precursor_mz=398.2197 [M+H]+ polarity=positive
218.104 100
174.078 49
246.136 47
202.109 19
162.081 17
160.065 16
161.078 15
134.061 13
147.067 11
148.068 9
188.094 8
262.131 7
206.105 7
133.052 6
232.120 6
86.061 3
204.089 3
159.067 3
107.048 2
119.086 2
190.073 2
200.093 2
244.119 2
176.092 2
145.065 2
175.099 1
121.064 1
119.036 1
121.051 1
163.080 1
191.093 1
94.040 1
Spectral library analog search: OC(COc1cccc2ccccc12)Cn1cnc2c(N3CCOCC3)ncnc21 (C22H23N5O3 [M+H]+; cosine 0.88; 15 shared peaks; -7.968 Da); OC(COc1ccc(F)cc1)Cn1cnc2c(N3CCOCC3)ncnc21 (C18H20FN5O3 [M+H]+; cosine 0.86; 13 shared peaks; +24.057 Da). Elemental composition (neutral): C21H27N5O3. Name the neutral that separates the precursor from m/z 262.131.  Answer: C9H12O. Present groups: alcohol, benzene ring, morpholine, imidazole, pyrimidine. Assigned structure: Cc1ccc(C)c(OCC(O)Cn2cnc3c(N4CCOCC4)ncnc32)c1C. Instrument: Bruker timsTOF Pro 2. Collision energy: 60 eV. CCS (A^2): 200.9.
